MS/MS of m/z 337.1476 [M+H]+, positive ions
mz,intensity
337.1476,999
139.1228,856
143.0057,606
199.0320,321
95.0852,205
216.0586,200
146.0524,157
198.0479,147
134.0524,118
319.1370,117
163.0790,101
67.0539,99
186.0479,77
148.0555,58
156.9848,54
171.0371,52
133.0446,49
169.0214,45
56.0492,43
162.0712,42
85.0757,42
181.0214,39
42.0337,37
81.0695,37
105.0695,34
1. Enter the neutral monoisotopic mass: 336.1405
2. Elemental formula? C18H22ClFN2O
3. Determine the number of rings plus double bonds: 8
4. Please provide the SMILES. C1CC(C)(C#N)CCC1NC1CCOC1c1ccc(Cl)c(F)c1
5. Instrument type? Orbitrap ID-X
6. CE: stepped or merged NCE 20/30/45/60
